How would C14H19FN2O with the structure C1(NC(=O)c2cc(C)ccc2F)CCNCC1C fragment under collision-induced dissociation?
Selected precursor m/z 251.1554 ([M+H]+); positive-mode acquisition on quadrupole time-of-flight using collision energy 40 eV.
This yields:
137.0404 ... 100%; 98.0969 ... 57%; 109.0451 ... 28%;
154.0668 ... 8%; 83.0294 ... 6%; 81.0704 ... 5%;
69.0705 ... 5%; 111.0611 ... 4%
